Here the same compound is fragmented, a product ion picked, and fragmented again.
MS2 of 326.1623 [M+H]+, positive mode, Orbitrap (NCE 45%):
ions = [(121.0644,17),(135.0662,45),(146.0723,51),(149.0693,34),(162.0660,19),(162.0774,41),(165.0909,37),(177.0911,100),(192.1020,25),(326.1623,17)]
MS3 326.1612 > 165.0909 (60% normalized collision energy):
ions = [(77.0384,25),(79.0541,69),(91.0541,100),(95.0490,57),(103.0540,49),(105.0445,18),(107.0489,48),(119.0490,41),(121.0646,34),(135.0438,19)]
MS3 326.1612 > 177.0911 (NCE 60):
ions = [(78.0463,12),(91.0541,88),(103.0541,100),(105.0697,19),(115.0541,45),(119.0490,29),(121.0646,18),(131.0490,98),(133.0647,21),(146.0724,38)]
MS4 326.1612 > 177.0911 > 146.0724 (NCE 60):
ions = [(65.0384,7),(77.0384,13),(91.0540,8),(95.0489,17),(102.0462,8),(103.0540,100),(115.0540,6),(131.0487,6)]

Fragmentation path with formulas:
C17H20N5O2+ -(C7H7N5)-> C10H13O2+
C17H20N5O2+ -(C6H7N5)-> C11H13O2+ -(CH3O)-> C10H10O+
State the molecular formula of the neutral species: C17H19N5O2. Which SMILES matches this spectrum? COc1cc2c(cc1OC)CN(c1nccn3c(C)nnc13)CC2.
